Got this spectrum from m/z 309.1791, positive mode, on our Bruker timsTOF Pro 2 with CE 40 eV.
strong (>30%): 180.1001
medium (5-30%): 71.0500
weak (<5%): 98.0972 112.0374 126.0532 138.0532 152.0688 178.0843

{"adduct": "[M+H]+", "formula": "C14H23F3N2O2", "precursor_ion": "C14H24F3N2O2+", "fragments": "180.1001 C8H13F3N+; 126.0532 C4H7F3N+; 112.0374 C3H5F3N+; 71.0500 C4H7O+", "groups": "amide; tertiary amine; piperidine; trifluoromethyl", "name": "2-(oxolan-2-yl)-N-{[1-(2,2,2-trifluoroethyl)piperidin-4-yl]methyl}acetamide", "smiles": "O=C(CC1CCCO1)NCC1CCN(CC(F)(F)F)CC1"}
